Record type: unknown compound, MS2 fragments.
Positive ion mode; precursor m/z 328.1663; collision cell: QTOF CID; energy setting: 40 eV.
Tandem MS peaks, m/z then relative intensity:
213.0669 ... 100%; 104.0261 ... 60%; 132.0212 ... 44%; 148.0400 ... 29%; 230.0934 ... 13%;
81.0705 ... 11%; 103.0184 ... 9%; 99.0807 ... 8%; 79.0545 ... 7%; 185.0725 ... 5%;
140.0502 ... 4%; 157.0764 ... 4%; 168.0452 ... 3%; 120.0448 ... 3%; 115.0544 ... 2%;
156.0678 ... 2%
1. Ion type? [M+H]+
2. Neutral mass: 327.1583
3. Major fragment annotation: 230.0934 C12H12N3O2+; 213.0669 C12H9N2O2+; 185.0725 C11H9N2O+; 157.0764 C10H9N2+; 103.0184 C7H3O+; 99.0807 C6H11O+; 81.0705 C6H9+; 79.0545 C6H7+
4. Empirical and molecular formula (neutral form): C18H21N3O3
5. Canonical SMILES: O=C(NCC1(CCO)CC1)c1ccc(-c2nc(C3CC3)no2)cc1
6. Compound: 4-(3-cyclopropyl-1,2,4-oxadiazol-5-yl)-N-{[1-(2-hydroxyethyl)cyclopropyl]methyl}benzamide
